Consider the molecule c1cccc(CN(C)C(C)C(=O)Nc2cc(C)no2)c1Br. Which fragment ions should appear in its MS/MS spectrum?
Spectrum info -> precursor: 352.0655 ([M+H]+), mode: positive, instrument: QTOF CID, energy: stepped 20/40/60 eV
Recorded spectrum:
168.965 / 100 = C7H6Br+
226.023 / 63 = C10H13BrN+
90.047 / 24 = C7H6+
352.066 / 11 = C15H19BrN3O2+
89.039 / 10 = C7H5+
267.013 / 6 = C11H12BrN2O+
CCS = 170.3
